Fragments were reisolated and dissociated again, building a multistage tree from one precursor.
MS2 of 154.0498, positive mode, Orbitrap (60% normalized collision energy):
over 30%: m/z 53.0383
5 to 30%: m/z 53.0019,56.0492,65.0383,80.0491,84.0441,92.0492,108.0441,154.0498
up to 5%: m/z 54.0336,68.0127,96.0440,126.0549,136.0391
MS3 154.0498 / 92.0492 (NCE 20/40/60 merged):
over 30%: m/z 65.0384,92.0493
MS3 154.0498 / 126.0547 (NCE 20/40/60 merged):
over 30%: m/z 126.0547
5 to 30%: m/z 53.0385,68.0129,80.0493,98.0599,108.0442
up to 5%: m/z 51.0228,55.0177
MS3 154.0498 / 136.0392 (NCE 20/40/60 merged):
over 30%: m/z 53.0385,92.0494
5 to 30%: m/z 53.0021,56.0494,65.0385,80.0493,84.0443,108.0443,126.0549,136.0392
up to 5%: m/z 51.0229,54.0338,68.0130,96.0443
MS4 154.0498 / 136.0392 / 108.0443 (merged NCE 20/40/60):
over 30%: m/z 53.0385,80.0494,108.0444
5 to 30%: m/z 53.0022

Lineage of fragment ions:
C7H8NO3+, minus CH2O3 gives C6H6N+
C7H8NO3+, minus CO gives C6H8NO2+
C7H8NO3+, minus H2O gives C7H6NO2+, minus CO gives C6H6NO+
1. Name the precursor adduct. [M+H]+
2. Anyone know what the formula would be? C7H7NO3
3. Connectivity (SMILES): Cc1c[nH]cc(C(=O)O)c1=O
